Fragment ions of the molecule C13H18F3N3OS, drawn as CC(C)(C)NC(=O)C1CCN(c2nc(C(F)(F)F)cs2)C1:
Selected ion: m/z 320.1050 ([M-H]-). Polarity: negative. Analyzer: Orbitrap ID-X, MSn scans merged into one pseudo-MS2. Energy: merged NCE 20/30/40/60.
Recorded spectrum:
41.998 / 92, 67.019 / 225, 140.108 / 1000, 165.981 / 131, 166.989 / 152, 195.003 / 93, 235.015 / 100, 320.105 / 564
